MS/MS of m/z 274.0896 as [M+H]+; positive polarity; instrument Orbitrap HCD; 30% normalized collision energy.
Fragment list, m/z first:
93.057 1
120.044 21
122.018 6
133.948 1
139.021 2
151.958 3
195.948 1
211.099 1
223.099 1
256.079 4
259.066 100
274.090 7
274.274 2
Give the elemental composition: C15H15NO2S
Enter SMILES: Cc1ccc(C(=O)Cc2ccc([S+](C)[O-])cc2)cn1
